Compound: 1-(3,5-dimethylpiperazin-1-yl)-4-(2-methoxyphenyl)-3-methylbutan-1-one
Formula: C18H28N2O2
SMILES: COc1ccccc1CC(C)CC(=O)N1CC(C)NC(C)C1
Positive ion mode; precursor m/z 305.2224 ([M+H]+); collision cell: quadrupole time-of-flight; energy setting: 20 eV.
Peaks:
mass = 305.223; 248.165; 191.108; 173.097; 121.066; 115.124
int = 69; 3; 67; 5; 7; 100
assignment = C18H29N2O2+; C15H22NO2+; C12H15O2+; C12H13O+; C8H9O+; C6H15N2+
